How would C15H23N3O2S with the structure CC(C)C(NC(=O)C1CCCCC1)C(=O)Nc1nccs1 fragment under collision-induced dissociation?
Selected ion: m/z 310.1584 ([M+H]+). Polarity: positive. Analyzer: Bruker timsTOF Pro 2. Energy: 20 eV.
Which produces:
**intense, 30-100%** 101.017; 182.154; 210.149
**moderate, 5-30%** 72.081
**faint, 0-5%** 111.081; 292.149
